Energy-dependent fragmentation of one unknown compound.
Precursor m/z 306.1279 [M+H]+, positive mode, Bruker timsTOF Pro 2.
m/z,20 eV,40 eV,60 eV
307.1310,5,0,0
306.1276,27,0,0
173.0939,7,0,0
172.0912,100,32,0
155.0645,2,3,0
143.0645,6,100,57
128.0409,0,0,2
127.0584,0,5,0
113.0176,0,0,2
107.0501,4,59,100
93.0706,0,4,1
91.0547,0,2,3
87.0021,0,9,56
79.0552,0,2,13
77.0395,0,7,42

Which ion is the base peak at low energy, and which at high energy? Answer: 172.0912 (C7H14N3S+) and 107.0501 (C7H7O+), respectively.
1. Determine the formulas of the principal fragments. 172.0912 C7H14N3S+; 143.0645 C6H11N2S+; 107.0501 C7H7O+; 87.0021 C2H3N2S+; 79.0552 C6H7+; 77.0395 C6H5+
2. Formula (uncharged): C15H19N3O2S
3. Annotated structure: C(C(=O)NCc1nnc(C(C)(C)C)s1)c1cccc(O)c1
